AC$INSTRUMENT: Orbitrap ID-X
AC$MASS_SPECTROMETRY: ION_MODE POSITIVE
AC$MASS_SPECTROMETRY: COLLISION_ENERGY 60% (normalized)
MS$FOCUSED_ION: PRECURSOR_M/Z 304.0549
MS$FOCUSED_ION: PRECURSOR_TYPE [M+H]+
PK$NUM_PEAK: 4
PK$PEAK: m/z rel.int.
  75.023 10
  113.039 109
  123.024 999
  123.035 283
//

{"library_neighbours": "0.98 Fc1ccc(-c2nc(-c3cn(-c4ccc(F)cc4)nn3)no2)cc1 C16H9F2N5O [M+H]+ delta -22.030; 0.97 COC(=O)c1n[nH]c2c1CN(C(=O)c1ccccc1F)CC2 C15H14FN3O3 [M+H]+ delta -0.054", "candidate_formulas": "C14H10FN3O2S (-0.5 ppm), C6H12ClF2N7OS (-1.5 ppm), C17H9N3OS (+3.3 ppm), C10H19Cl2NO3S (+4.5 ppm), C16H11ClFNO2 (+4.6 ppm); 28 CHNOPSFCl formulas within 5 ppm", "formula": "C14H10FN3O2S", "fragments": "123.024 C7H4FO+", "smiles": "O=C(Nc1nnc(Cc2cccs2)o1)c1ccc(F)cc1"}
